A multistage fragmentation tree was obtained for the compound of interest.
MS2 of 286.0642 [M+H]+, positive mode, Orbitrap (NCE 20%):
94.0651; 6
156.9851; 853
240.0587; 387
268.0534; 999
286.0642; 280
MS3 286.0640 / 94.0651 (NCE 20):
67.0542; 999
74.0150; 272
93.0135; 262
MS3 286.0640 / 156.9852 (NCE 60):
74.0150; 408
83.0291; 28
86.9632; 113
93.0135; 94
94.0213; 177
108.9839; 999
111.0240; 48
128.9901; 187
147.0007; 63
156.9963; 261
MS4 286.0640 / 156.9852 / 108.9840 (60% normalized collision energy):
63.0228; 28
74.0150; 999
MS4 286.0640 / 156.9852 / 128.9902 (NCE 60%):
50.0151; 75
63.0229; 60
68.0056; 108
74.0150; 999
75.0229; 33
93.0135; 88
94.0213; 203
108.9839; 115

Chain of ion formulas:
C13H14ClFNO3+, minus C7H6ClFO3 gives C6H8N+
C13H14ClFNO3+, minus C6H11NO2 gives C7H3ClFO+, minus CHFO gives C6H2Cl+
C13H14ClFNO3+, minus C6H11NO2 gives C7H3ClFO+, minus CO gives C6H3ClF+
Question: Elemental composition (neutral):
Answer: C13H13ClFNO3
Question: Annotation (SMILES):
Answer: c1(C(=O)N2CCCC(C(=O)O)C2)cc(Cl)ccc1F
